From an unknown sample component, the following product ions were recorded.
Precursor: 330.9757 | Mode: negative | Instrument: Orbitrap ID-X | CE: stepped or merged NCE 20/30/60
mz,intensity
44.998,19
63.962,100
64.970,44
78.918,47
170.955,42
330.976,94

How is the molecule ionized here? [M-H]-. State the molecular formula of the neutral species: C11H13BrN2O3S. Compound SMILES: O=C(CC1CCS(=O)(=O)C1)Nc1ccc(Br)cn1.
